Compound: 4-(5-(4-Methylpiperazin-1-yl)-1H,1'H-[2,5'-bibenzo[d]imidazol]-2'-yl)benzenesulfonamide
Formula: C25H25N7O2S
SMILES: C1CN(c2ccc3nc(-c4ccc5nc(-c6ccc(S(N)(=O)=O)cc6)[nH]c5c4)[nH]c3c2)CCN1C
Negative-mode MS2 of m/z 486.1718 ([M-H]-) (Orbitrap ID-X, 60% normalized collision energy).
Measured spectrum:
m/z  RelativeIntensity
486.1704  47
438.1793  42
427.0973  53
415.0974  36
406.1898  100
402.0894  31
